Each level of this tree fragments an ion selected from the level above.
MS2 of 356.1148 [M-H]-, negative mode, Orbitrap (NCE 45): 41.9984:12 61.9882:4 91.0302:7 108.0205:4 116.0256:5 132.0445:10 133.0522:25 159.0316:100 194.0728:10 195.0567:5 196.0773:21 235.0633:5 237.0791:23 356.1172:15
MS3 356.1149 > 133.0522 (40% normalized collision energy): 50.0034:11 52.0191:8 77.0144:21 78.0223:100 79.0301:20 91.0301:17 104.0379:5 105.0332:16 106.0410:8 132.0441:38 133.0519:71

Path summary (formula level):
C20H14N5O2- -(C14H9NO2)-> C6H5N4-
- Chemical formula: C20H15N5O2
- Please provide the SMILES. c1ccccc1NC(=O)c1cccc(C(=O)Nc2ccc3nncn3c2)c1
